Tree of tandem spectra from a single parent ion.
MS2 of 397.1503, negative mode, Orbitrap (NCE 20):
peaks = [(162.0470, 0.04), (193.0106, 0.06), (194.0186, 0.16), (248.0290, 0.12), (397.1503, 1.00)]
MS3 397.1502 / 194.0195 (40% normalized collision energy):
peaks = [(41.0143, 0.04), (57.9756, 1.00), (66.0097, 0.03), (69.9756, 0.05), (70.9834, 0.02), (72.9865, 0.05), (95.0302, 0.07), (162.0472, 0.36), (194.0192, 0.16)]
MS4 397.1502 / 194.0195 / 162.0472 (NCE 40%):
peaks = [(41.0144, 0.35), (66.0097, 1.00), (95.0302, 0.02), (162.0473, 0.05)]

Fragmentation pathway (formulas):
C21H22FN4OS-, minus C13H17NO gives C8H5FN3S-, minus S gives C8H5FN3-
Adduct	[M-H]-
Formula	C21H23FN4OS
Smiles	CC(CCc1ccccc1)NC(=O)C(C)Sc1n[nH]c(-c2ccccc2F)n1
